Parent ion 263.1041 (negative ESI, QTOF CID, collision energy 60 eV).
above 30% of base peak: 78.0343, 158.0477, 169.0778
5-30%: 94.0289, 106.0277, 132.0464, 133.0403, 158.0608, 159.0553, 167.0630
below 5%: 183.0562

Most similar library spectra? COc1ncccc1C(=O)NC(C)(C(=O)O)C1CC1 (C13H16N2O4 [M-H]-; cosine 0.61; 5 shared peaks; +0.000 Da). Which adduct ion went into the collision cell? [M-H]-. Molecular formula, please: C13H16N2O4. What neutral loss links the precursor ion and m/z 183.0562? C2H8O3. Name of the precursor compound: 1-(2-methoxypyridine-3-amido)cyclopentane-1-carboxylic acid. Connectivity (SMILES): COc1ncccc1C(=O)NC1(C(=O)O)CCCC1.
